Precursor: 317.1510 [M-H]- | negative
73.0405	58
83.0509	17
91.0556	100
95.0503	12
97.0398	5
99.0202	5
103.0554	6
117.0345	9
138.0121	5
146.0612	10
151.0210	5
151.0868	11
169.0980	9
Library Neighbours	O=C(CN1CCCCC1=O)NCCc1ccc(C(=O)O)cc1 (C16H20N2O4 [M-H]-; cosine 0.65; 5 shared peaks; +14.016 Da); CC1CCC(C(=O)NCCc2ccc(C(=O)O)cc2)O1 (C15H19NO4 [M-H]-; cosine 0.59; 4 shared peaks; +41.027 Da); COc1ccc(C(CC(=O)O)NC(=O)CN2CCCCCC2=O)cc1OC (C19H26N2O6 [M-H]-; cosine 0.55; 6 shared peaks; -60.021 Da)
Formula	C17H22N2O4
Groups	carboxylic acid, amide, lactam, benzene ring
Smiles	O=C(CN1CCCCCC1=O)NCCc1cccc(C(=O)O)c1
Instrument	Bruker timsTOF Pro 2
Collision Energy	60 eV
Ccs	175.2
